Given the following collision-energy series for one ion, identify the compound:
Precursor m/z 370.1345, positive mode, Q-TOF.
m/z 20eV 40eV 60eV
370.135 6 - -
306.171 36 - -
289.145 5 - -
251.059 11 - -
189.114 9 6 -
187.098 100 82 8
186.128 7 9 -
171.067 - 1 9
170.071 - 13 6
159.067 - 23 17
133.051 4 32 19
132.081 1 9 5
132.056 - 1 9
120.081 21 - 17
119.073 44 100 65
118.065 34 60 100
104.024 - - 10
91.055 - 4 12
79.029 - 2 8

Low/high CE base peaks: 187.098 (C10H11N4+) / 118.065 (C8H8N+).
Question: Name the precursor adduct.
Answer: [M+H]+
Question: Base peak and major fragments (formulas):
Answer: 251.059 C10H11N4O2S+, 187.098 C10H11N4+, 170.071 C10H8N3+, 159.067 C8H7N4+, 133.051 C6H5N4+, 120.081 C8H10N+, 119.073 C8H9N+, 118.065 C8H8N+
Question: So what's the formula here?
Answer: C18H19N5O2S
Question: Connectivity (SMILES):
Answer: N#Cc1nccnc1N1CCCC(S(=O)(=O)N2CCc3ccccc32)C1
